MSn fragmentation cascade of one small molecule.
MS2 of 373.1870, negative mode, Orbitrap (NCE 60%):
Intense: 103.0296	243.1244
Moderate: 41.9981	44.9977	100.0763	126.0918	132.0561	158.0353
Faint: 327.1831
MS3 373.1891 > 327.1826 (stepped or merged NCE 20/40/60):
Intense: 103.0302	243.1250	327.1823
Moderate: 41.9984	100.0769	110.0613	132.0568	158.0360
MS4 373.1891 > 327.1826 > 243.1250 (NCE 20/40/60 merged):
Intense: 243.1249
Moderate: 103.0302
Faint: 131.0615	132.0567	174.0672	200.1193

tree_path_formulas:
C19H25N4O4- -(CH2O2)-> C18H23N4O2- -(C5H8O)-> C13H15N4O-
1. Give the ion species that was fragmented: [M+HCOO]-
2. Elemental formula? C18H24N4O2
3. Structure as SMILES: CCC(C)C(=O)N1CCCC(C(=O)NCc2ccnc(C#N)c2)C1
